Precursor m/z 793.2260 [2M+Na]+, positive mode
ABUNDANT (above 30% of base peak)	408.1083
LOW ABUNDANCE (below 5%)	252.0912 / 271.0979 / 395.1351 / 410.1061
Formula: C20H20ClN3O3
Precursor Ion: C40H40Cl2N6NaO6+
Instrument: Bruker timsTOF Pro 2
Collision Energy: 20/40/60 eV combined
Ccs: 278.0
